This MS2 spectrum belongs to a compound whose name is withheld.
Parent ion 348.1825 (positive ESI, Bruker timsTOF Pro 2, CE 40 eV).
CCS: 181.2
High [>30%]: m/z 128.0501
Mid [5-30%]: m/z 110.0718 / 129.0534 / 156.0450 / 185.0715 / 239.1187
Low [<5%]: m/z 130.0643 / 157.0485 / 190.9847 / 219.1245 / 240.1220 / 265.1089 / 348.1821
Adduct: [M+H]+
Formula: C20H21N5O
Smiles: Cc1ccc(NC2CCN(C(=O)c3nccc4ccccc34)CC2)nn1
